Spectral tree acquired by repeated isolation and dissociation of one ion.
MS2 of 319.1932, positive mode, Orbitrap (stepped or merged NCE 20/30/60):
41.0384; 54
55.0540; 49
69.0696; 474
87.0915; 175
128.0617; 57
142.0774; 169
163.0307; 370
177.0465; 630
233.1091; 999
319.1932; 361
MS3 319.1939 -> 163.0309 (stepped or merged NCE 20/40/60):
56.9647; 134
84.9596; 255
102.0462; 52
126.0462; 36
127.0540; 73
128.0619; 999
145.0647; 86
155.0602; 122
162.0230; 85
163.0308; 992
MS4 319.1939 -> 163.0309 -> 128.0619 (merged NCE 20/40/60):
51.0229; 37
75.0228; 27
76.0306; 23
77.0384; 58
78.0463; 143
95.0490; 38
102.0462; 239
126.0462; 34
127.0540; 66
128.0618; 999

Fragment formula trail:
C19H28ClN2+ -(C9H20N2)-> C10H8Cl+ -(Cl)-> C10H8+
1. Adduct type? [M+H]+
2. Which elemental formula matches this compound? C19H27ClN2
3. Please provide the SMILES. CC1(C)CCC(CN2CCNCC2)=C(c2ccc(Cl)cc2)C1
